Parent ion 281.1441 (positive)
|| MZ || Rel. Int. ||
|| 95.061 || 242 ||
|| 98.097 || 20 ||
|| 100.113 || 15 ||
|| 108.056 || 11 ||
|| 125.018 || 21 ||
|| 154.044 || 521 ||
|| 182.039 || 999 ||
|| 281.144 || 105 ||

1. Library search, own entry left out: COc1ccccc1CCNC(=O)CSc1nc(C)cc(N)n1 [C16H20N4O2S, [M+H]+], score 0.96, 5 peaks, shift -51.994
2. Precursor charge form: [M+H]+
3. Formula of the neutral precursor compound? C13H20N4OS
4. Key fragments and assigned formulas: 182.039 C7H8N3OS+; 154.044 C6H8N3S+; 95.061 C5H7N2+
5. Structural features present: amide; thioether; pyrimidine
6. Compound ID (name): 2-[(4-amino-6-methylpyrimidin-2-yl)sulfanyl]-1-(azepan-1-yl)ethan-1-one
7. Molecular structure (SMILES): Cc1cc(N)nc(SCC(=O)N2CCCCCC2)n1
8. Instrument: Bruker timsTOF Pro 2
9. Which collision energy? stepped 20/40/60 eV
